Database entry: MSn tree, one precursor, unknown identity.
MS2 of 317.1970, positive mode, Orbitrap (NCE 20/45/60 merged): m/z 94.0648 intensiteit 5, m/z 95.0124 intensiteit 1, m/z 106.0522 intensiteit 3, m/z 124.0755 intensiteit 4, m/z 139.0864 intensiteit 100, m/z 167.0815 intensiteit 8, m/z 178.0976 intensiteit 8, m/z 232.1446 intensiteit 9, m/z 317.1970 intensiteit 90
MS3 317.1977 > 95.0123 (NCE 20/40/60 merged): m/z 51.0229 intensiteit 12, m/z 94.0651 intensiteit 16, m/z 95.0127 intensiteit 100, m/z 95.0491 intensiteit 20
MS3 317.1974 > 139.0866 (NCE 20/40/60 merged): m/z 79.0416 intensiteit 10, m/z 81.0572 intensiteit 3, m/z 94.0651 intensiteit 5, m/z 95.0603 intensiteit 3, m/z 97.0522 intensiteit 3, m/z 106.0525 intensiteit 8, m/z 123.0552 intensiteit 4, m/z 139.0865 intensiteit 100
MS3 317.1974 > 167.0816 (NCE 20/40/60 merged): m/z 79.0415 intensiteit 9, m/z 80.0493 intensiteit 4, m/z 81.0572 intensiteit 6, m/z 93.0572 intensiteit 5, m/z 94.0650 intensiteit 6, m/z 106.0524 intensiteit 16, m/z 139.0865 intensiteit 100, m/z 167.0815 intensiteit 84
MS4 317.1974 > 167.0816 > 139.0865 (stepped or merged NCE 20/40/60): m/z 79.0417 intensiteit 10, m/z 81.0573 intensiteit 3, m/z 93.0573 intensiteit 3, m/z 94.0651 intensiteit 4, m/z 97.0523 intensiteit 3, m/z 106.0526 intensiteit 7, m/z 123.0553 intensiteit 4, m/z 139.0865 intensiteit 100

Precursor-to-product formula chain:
C17H25N4O2+ -(C10H14N2O)-> C7H11N2O+
C17H25N4O2+ -(C9H14N2)-> C8H11N2O2+ -(CO)-> C7H11N2O+
ADDUCT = [M+H]+
FORMULA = C17H24N4O2
SMILES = CN(C)c1ccnc(C(=O)N2CCC(N3CCCC3=O)CC2)c1
